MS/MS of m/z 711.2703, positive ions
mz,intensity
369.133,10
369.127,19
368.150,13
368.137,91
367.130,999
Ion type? [2M+Na]+
Suggest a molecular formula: C18H21ClN4O
For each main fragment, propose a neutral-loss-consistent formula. 367.130 C18H21ClN4NaO+
MS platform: Bruker timsTOF Pro 2
Collision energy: 60 eV
CCS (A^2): 256.0
